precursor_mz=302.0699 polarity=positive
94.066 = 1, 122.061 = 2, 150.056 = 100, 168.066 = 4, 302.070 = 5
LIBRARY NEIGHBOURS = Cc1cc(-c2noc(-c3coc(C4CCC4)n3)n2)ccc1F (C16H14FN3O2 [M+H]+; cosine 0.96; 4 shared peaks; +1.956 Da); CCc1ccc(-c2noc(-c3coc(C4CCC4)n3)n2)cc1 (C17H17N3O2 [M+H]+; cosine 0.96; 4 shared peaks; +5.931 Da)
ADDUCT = [M+H]+
FORMULA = C15H12ClN3O2
PRECURSOR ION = C15H13ClN3O2+
GROUPS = benzene ring, aryl chloride
SMILES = Clc1cccc(-c2noc(-c3coc(C4CCC4)n3)n2)c1
INSTRUMENT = Bruker timsTOF Pro 2
COLLISION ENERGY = 20 eV
CCS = 173.9
